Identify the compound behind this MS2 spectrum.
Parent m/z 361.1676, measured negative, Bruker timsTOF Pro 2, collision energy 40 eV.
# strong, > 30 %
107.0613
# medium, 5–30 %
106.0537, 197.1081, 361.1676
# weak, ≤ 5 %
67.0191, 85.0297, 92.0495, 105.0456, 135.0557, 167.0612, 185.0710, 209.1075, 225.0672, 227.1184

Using [M-H]-, the arithmetic 361.1676 + 1.0073 gives 362.1749 Da for M.
Candidate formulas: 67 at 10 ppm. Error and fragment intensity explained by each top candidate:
C18H23FN4O3 -1.5 ppm, 100%
C21H22N4O2 +1.7 ppm, 99%
C19H27N2O3P -2.9 ppm, 99%
Tie-break: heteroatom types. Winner C21H22N4O2 (+1.7 ppm, RDBE 13); runner-up C18H23FN4O3 needs more element kinds.
Explaining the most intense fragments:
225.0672 C13H9N2O2-, loss of C8H12N2
197.1081 C13H13N2-, loss of C8H8N2O2
167.0612 C11H7N2-, loss of C10H14N2O2
107.0613 C6H7N2-, loss of C15H14N2O2
106.0537 C6H6N2-, loss of C15H15N2O2
Final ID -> Cc1cc(NC(=O)C2CCOC2c2cnn(Cc3ccccc3)c2)ccn1 | C21H22N4O2
Stereochemistry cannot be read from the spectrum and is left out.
